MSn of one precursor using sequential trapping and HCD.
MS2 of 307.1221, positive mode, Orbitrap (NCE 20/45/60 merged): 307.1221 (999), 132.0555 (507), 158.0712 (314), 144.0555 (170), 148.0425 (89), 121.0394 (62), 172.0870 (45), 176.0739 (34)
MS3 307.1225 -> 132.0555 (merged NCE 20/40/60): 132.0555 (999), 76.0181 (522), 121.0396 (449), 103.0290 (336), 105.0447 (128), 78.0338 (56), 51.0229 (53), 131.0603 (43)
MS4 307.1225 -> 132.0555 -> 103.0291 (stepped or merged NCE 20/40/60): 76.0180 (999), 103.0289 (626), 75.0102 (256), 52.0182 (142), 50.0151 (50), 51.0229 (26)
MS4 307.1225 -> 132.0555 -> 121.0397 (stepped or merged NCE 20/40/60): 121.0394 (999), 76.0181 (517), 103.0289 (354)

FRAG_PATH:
C14H19N4O2S+ -(C7H13NO2S)-> C7H6N3+ -(CH3N)-> C6H3N2+
Question: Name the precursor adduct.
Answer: [M+H]+
Question: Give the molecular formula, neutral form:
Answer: C14H18N4O2S
Question: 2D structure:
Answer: CN(CC1CN(c2cccc(C#N)n2)C1)S(=O)(=O)C1CC1
Question: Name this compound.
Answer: N-{[1-(6-cyanopyridin-2-yl)azetidin-3-yl]methyl}-N-methylcyclopropanesulfonamide
